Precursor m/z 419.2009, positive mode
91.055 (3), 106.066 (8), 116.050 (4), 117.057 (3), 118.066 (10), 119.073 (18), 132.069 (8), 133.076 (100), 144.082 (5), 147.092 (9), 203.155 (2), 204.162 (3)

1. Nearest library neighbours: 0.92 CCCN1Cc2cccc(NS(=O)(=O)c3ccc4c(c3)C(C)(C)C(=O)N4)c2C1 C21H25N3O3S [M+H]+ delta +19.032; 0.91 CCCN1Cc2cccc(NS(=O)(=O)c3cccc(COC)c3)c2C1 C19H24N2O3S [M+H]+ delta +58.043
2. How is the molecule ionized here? [M+H]+
3. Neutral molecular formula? C22H30N2O4S
4. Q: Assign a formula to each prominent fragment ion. 147.092 C9H11N2+, 144.082 C10H10N+, 133.076 C8H9N2+, 132.069 C8H8N2+, 119.073 C8H9N+, 118.066 C8H8N+, 116.050 C8H6N+, 106.066 C7H8N+
5. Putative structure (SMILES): COc1cc(C)c(S(=O)(=O)Nc2cccc3c2CN(CCC(C)C)C3)cc1OC
6. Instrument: Bruker timsTOF Pro 2
7. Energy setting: 60 eV
8. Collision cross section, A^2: 201.7
